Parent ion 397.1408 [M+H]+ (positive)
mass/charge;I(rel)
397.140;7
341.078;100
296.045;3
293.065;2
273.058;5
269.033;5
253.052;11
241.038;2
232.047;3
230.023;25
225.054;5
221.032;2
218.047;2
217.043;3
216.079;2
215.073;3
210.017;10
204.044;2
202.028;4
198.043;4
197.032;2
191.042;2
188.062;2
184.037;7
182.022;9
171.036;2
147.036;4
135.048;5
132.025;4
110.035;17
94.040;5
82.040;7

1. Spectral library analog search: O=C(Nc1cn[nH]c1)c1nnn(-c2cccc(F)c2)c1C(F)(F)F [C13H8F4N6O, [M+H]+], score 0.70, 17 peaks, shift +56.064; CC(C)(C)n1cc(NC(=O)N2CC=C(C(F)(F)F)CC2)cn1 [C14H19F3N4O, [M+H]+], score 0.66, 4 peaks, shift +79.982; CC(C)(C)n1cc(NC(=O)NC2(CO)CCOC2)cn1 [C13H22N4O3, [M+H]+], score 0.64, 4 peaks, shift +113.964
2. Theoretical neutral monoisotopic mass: 396.1322
3. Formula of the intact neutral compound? C17H16F4N6O
4. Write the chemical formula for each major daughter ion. 341.078 C13H9F4N6O+, 217.043 C6H4F3N6+, 110.035 C4H4N3O+, 94.040 C4H4N3+, 82.040 C3H4N3+
5. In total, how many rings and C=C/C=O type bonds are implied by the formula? 11
6. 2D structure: CC(C)(C)n1cc(NC(=O)c2nnn(-c3ccc(F)cc3)c2C(F)(F)F)cn1
7. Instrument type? Bruker timsTOF Pro 2
8. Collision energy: 20/40/60 eV combined
9. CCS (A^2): 197.2
